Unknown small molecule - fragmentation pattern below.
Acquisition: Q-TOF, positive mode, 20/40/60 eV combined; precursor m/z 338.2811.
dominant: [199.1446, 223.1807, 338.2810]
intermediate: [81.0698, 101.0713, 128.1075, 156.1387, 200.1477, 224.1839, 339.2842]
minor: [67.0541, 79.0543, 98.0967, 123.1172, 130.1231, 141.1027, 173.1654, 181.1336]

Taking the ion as [M+H]+, the neutral mass is 338.2811 - 1.0073 = 337.2738 Da.
With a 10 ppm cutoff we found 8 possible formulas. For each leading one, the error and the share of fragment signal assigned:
C12H35N9S +0.6 ppm, 6%
C16H36FN3O3 -0.7 ppm, 3%
C19H35N3O2 +2.7 ppm, 83%
C12H32FN9O +7.2 ppm, 32%
C24H35N -9.3 ppm, 10%
Formula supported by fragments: C19H35N3O2, +2.7 ppm, RDBE 4.
Consistent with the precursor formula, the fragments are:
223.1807 C13H23N2O+, loss of C6H13NO
199.1446 C10H19N2O2+, loss of C9H17N
128.1075 C7H14NO+, loss of C12H22N2O
101.0713 C4H9N2O+, loss of C15H27NO
81.0698 C6H9+, loss of C13H27N3O2
Bond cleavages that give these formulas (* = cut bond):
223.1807 *CCCNC(=O)NCC1CCCC2(CC2)C1
199.1446 *C(=O)NCCCN1CC(C)OC(C)C1
128.1075 *CN1CC(C)OC(C)C1
The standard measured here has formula C19H35N3O2 and structure CC1CN(CCCNC(=O)NCC2CCCC3(CC3)C2)CC(C)O1.
